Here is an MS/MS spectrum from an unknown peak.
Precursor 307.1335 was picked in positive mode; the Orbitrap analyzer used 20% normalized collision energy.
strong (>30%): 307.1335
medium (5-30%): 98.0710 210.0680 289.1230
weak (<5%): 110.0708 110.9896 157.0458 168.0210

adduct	[M+H]+
formula	C13H18N6OS
smiles	CN(C)c1nc(CNC(=O)c2ccsc2)nc(N(C)C)n1
